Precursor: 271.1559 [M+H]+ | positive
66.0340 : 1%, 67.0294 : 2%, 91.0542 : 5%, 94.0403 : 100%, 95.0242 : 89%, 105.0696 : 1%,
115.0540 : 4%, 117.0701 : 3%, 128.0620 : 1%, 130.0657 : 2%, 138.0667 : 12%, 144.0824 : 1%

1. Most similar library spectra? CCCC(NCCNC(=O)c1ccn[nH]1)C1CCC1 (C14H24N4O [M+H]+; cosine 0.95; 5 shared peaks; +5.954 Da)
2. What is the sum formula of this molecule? C15H18N4O
3. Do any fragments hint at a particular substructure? 91.0542 = benzyl/tropylium
4. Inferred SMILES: C(CNC(=O)c1cc[nH]n1)N1CCc2ccccc2C1
5. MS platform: Bruker timsTOF Pro 2
6. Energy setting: 60 eV
7. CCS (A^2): 163.3
